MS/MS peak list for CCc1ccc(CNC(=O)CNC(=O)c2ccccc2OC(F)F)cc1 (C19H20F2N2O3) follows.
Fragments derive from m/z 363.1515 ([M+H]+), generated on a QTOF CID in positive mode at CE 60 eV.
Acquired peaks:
91.0543 88
95.0292 100
103.0542 15
104.0619 27
117.0703 28
119.0859 91
123.0244 90
171.0262 55
Collision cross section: 190.6
